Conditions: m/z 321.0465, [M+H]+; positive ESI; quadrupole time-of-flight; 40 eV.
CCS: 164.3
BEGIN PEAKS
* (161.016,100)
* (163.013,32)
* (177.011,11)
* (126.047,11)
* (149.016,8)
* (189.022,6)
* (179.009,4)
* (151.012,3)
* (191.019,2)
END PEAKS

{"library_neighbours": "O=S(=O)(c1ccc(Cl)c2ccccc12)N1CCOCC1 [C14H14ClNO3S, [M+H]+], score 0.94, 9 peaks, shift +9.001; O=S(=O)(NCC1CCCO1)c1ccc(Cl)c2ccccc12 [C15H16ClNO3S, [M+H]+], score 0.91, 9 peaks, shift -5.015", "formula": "C15H13ClN2O2S", "smiles": "c1(Cl)ccc(S(=O)(=O)n2nc(C)cc2C)c2ccccc12"}
